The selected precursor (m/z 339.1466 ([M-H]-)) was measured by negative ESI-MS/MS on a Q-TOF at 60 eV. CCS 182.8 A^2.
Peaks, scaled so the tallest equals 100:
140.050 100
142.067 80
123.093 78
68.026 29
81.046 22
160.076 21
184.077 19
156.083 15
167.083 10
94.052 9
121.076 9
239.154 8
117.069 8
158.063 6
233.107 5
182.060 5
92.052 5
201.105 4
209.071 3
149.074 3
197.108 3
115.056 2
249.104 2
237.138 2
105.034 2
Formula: C18H20N4O3
Groups: carboxylic acid; amide; benzene ring
Smiles: O=C(NC1CC(C(=O)O)CC1n1ccnn1)c1cccc2c1CCC2
